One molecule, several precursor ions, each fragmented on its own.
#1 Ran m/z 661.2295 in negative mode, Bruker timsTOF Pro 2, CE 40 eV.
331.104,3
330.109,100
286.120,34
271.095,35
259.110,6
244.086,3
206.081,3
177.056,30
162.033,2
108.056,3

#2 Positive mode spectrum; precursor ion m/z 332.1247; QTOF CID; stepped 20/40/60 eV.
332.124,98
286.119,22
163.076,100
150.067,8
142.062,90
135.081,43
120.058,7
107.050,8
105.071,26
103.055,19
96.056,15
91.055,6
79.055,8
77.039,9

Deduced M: 331.1184 from 661.2295 as [2M-H]-, 331.1174 from 332.1247 as [M+H]+.
Neutral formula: C16H17N3O5. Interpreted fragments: from the [2M-H]- precursor, 330.109 C16H16N3O5-, 286.120 C15H16N3O3-, 206.081 C11H12NO3-, 177.056 C10H9O3-, 108.056 C5H6N3-. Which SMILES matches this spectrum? COc1ccc2c(c1)CC(C(=O)Nc1cnn(CC(=O)O)c1)CO2.
